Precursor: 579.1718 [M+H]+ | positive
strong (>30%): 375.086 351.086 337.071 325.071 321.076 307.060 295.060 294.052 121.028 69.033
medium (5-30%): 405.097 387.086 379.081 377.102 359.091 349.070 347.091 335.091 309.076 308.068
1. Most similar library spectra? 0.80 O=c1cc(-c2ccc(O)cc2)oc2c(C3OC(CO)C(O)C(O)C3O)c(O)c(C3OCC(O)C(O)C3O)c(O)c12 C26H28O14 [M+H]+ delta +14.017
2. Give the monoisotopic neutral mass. 578.1636
3. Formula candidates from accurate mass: C27H32FN2O7PS (-1.1 ppm), C27H30O14 (+1.7 ppm), C16H36ClFN4O13S (-4.7 ppm), C37H24ClFN4 (-4.9 ppm); 403 CHNOPSFCl formulas within 5 ppm
4. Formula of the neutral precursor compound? C27H30O14
5. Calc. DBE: 13
6. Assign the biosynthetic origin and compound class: Shikimates and Phenylpropanoids / Flavonoids
7. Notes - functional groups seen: phenol; alcohol; benzene ring
8. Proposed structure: CC1OC(c2c(O)c(C3OC(CO)C(O)C(O)C3O)c3oc(-c4ccc(O)cc4)cc(=O)c3c2O)C(O)C(O)C1O
9. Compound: Isoviolanthin
10. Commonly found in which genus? Angiopteris
11. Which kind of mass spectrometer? Orbitrap ID-X
12. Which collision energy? NCE 60%
